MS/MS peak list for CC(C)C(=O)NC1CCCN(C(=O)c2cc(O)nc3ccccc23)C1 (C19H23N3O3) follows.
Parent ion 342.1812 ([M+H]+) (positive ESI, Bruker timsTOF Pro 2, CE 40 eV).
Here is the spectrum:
mz = { 116.0501, 144.0452, 158.0608, 172.0401, 201.0669, 213.0667, 227.1186, 255.1133, 272.1397 };
intensity = { 0.157, 0.307, 0.036, 1.000, 0.028, 0.159, 0.060, 0.539, 0.053 };
label = ["C8H6N+", "C9H6NO+", "C10H8NO+", "C10H6NO2+", "C11H9N2O2+", "C12H9N2O2+", "C14H15N2O+", "C15H15N2O2+", "C15H18N3O2+"]
Collision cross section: 178.7
